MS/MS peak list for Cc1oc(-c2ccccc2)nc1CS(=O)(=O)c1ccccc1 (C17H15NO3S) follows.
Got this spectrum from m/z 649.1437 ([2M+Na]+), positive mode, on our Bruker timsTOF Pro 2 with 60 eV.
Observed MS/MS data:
peak_mz:
104.0499 164.9989 172.0764 336.0666
rel. int.:
9 20 100 19
label:
- [C6H6NaO2S+] - [C17H15NNaO3S+]
CCS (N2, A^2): 238.5
